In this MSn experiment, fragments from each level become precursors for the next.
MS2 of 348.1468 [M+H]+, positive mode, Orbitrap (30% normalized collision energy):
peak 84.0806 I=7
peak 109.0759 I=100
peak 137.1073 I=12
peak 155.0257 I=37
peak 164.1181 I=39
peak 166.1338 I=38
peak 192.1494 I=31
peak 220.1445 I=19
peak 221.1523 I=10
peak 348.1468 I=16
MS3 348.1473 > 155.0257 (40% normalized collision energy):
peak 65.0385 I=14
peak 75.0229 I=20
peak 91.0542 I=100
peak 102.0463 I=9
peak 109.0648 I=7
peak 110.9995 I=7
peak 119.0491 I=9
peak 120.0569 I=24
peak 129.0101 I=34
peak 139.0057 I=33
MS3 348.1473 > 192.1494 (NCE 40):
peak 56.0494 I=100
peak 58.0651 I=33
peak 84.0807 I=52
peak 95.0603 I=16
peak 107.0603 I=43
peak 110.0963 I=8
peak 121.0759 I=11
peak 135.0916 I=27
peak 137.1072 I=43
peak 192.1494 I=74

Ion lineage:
C18H23ClN3O2+ -(C10H15N3O)-> C8H8ClO+
C18H23ClN3O2+ -(C7H5ClO2)-> C11H18N3+
Give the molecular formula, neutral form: C18H22ClN3O2. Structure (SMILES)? c1ccc(OC(C)C(=O)N2CCC(c3ccnn3C)CC2)c(Cl)c1.
